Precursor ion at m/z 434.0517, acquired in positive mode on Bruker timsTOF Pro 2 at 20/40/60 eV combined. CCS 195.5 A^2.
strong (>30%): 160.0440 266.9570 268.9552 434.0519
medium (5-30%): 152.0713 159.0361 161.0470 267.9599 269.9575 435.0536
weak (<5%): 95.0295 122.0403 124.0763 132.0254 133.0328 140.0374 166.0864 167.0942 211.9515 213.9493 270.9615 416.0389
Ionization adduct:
[M+H]+
Neutral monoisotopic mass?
433.0437
Which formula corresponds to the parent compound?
C19H17BrFN3O3
Fragment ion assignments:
266.9570 C10H5BrFN2O+, 167.0942 C9H13NO2+, 160.0440 C9H5FN2+, 159.0361 C9H4FN2+
Structural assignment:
n1c(C(=O)Nc2cc(OC)c(OC)cc2C)c(Br)cn1-c1ccccc1F
